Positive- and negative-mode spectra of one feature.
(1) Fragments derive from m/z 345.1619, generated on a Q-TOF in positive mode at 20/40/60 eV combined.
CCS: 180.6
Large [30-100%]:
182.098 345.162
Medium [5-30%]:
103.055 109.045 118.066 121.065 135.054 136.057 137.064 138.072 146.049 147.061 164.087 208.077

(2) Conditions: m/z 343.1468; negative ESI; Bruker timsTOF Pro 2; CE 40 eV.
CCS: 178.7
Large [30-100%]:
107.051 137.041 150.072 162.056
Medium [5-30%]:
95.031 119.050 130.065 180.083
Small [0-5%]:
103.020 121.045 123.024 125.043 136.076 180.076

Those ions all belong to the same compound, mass 344.1546 from 345.1619 as [M+H]+, 344.1541 from 343.1468 as [M-H]-.
formula	C19H21FN2O3
fragments	from the [M-H]- precursor, 162.056 C9H8NO2-, 150.072 C9H9FN-, 137.041 C8H6FO-, 119.050 C8H7O-, 95.031 C6H4F-
smiles	O=C(NCCc1cccc(O)c1)N1CCOC(c2cccc(F)c2)C1
